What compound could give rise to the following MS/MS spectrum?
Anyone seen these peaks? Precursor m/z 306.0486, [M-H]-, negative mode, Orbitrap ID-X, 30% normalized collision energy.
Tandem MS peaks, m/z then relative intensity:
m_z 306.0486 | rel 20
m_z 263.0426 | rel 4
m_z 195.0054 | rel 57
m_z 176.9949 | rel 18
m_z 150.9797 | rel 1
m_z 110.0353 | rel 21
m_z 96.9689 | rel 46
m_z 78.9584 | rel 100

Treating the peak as [M-H]- leaves a neutral of 306.0486 + 1.0073 = 307.0559 Da.
33 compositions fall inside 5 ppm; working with C9H14N3O7P (-3.5 ppm; RDBE 5).
Fragment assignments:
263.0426 C8H12N2O6P-, loss of CHNO
110.0353 C4H4N3O-, loss of C5H9O6P
96.9689 H2O4P-, loss of C9H11N3O3; dihydrogen phosphate
78.9584 O3P-, loss of C9H13N3O4; metaphosphate
Chemical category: Nucleosides, nucleotides, and analogues > Pyrimidine nucleotides
Structure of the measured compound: [(2R,3S,5R)-3-hydroxy-5-(2-hydroxy-4-iminopyrimidin-1-yl)oxolan-2-yl]methyl dihydrogen phosphate, C9H14N3O7P, Nc1ccn(C2CC(O)C(COP(=O)(O)O)O2)c(=O)n1.
